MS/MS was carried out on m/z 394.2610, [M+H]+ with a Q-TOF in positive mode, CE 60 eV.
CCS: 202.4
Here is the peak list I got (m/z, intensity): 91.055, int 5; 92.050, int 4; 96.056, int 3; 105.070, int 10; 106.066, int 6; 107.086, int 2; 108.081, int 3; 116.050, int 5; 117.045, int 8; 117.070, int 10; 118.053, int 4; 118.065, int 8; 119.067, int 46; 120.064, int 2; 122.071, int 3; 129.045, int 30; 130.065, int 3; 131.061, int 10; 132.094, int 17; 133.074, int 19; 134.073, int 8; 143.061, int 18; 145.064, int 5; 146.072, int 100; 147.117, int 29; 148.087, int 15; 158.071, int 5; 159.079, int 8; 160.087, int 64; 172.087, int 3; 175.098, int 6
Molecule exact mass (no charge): 393.2529. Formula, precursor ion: C23H32N5O+. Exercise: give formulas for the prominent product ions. 160.087 C9H10N3+, 146.072 C8H8N3+, 129.045 C8H5N2+. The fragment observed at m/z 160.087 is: C9H10N3+. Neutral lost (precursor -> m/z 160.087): C14H22N2O. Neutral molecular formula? C23H31N5O. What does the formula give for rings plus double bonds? 11. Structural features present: amide; tertiary amine; aniline nitrogen; benzene ring; pyrrolidine; pyrimidine. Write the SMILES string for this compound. CN1CC(c2ccnc(N)n2)C2(C1)CN(C(=O)Cc1ccc(C(C)(C)C)cc1)C2. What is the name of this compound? 1-[8-(2-aminopyrimidin-4-yl)-6-methyl-2,6-diazaspiro[3.4]octan-2-yl]-2-(4-tert-butylphenyl)ethan-1-one.
